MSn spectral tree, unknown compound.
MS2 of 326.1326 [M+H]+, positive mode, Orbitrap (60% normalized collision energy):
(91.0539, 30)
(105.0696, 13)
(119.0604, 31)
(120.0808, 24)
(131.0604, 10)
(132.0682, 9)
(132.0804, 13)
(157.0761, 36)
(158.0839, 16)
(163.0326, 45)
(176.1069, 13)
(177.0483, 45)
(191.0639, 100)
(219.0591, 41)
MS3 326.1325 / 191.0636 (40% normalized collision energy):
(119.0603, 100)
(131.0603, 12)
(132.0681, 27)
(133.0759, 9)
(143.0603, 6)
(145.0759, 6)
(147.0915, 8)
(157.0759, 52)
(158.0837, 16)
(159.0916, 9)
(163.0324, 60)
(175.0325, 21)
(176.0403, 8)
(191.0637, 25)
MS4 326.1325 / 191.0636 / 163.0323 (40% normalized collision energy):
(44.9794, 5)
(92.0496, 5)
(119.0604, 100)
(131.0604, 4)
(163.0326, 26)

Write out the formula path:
C18H20N3OS+, minus C8H9NO gives C10H11N2S+, minus C2H4 gives C8H7N2S+
FORMULA: C18H19N3OS
SMILES: Cc1ccc(NC(=O)CSc2nc3ccccc3n2CC)cc1
